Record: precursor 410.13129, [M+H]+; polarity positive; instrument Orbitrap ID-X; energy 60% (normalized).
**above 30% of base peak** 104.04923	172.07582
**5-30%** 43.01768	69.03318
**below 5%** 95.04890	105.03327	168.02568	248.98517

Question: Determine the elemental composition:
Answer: C22H17F2N3O3
Question: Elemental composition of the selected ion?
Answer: C22H18F2N3O3+
Question: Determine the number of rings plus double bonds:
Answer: 15
Question: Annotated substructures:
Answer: benzene ring; pyrimidine; aryl fluoride
Question: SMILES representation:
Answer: Cc1oc(-c2ccccc2)nc1Cn1c(=O)n(C2CC2)c(=O)c2cc(F)c(F)cc21
